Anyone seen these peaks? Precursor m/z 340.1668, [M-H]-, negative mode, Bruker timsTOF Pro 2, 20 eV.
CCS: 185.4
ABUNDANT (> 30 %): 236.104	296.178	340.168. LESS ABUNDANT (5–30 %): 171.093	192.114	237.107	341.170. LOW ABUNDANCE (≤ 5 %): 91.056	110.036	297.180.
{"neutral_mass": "341.1739", "precursor_ion": "C19H22N3O3-", "fragments": "296.178 C18H22N3O-; 236.104 C11H14N3O3-; 192.114 C10H14N3O-", "neutral_losses": "CO2 (carbon dioxide) to 296.178", "formula": "C19H23N3O3", "rdbe": "10", "groups": "carboxylic acid; amide; benzene ring; piperidine; pyrazole", "smiles": "CC1CCC(C(=O)O)CN1C(=O)c1ccn(CCc2ccccc2)n1"}
